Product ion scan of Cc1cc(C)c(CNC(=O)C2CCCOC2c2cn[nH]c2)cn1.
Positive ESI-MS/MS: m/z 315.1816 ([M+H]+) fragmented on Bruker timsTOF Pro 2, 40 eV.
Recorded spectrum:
77.039 = 2%
81.045 = 2%
93.070 = 2%
107.061 = 2%
108.081 = 2%
120.081 = 100%
135.092 = 4%
153.103 = 6%
163.087 = 28%
315.182 = 4%
Ion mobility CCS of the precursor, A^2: 171.2
